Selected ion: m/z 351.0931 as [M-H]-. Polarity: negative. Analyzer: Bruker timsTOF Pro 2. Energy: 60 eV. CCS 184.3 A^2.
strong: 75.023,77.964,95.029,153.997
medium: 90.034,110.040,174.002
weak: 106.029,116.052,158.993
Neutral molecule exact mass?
352.1005
Best-fit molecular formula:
C15H17FN4O3S
State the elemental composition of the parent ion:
C15H16FN4O3S-
2D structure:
Cn1nccc1C1NC(=O)CCC1NS(=O)(=O)c1ccccc1F
